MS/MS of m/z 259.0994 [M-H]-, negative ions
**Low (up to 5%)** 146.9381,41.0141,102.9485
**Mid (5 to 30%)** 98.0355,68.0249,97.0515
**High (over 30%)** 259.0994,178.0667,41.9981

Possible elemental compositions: C13H21FS2 (-0.7 ppm), C13H13FN4O (-2.5 ppm), C12H17FO5 (+2.6 ppm), C10H19F3O2S (+3.4 ppm), C5H15ClF2N8 (-3.7 ppm); 9 CHNOPSFCl formulas within 5 ppm
What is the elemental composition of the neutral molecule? C13H13FN4O
Top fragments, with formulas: 97.0515 C3H5N4-, 68.0249 C2H2N3-, 41.9981 CNO-
Signature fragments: 41.9981 = cyanate
Suggested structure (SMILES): O=C(NCc1ncn[nH]1)C1CC1c1ccc(F)cc1
Instrument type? Orbitrap ID-X
CE: merged NCE 20/30/60
